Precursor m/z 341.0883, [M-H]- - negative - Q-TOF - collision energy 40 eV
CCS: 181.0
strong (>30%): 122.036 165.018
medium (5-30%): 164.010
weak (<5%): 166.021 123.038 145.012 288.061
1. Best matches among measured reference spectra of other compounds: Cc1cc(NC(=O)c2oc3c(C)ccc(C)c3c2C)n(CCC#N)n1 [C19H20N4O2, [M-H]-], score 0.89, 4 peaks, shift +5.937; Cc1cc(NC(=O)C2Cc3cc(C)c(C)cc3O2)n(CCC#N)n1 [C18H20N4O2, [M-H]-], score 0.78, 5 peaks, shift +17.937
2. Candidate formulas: C17H15FN4OS (+1.5 ppm), C12H19FO10 (-1.9 ppm), C19H16ClFN2O (+6.0 ppm), C21H17ClF2 (-9.1 ppm); 90 CHNOPSFCl formulas within 10 ppm
3. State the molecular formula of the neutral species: C17H15FN4OS
4. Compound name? N-[1-(2-cyanoethyl)-3-methyl-1H-pyrazol-5-yl]-5-fluoro-3-methyl-1-benzothiophene-2-carboxamide
5. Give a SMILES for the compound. Cc1cc(NC(=O)c2sc3ccc(F)cc3c2C)n(CCC#N)n1
